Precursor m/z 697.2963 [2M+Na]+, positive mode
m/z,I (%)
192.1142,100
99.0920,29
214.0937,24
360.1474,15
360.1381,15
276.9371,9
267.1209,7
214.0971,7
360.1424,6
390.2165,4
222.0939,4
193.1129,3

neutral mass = 337.1539
formula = C18H19N5O2
rdbe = 12
smiles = O=C(c1ccc[nH]1)N1CCN(Cc2nc(-c3ccccc3)no2)CC1
name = 1-[(3-phenyl-1,2,4-oxadiazol-5-yl)methyl]-4-(1H-pyrrole-2-carbonyl)piperazine
instrument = Bruker timsTOF Pro 2
collision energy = 60 eV
ccs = 245.4
